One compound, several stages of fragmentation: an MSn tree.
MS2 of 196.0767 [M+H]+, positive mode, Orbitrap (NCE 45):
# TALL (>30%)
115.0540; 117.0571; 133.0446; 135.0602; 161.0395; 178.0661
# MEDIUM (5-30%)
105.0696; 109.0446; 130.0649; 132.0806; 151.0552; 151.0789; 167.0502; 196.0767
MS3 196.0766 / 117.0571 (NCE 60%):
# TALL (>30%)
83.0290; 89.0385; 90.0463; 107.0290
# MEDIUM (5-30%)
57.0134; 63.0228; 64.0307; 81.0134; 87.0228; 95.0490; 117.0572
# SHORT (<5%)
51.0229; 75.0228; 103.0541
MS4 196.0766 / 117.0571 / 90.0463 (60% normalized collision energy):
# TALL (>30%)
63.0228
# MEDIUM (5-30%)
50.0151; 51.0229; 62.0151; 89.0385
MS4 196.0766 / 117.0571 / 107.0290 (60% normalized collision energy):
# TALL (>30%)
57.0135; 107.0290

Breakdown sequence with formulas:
C10H11FNO2+, minus C2H4FO2 gives C8H7N+, minus CHN gives C7H6+
Which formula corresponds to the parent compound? C10H10FNO2. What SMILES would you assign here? O=C(O)c1cc(F)cc2c1CNCC2.
